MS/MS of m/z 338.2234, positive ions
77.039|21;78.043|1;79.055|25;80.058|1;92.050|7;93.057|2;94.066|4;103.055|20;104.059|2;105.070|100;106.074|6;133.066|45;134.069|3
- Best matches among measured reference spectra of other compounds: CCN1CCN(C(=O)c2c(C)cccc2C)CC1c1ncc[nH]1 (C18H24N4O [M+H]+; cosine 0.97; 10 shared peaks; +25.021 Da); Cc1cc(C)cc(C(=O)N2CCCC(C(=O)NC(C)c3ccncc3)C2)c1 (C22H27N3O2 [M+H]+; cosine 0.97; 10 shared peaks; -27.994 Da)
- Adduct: [M+H]+
- Chemical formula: C21H27N3O
- Looking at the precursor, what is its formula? C21H28N3O+
- Motif-indicating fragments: 77.039 = phenyl
- SMILES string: Cc1ccc(C(=O)N2CCC(CN(C)Cc3cccnc3)C2)cc1C
- Instrument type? Bruker timsTOF Pro 2
- Energy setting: 60 eV
- CCS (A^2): 183.6
